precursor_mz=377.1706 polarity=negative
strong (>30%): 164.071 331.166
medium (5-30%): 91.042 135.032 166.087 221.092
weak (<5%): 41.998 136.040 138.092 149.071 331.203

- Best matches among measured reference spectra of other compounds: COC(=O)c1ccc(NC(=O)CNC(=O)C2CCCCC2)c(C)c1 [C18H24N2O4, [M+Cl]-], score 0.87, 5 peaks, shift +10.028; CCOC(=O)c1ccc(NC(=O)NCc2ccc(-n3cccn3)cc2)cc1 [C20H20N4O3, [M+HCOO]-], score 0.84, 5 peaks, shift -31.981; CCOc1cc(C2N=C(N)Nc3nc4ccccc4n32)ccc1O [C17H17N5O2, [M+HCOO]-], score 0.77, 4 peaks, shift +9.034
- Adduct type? [M+HCOO]-
- Formula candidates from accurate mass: C11H21FN8O3 (+1.0 ppm), C13H25ClN6O2 (-1.1 ppm), C8H26Cl2N10 (+1.5 ppm), C17H27F2O2P (+2.2 ppm), C18H24N2O4 (-3.6 ppm); 17 CHNOPSFCl formulas within 5 ppm
- Neutral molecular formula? C18H24N2O4
- So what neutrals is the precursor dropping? CH2O2 (formic acid from the adduct) to 331.166
- Notes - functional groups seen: ester, amide, benzene ring
- Top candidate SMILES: C1CCCC(C(=O)NCC(=O)Nc2cccc(C(=O)OCC)c2)C1
- Which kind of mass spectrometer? Orbitrap ID-X
- CE: NCE 15/20/60 merged
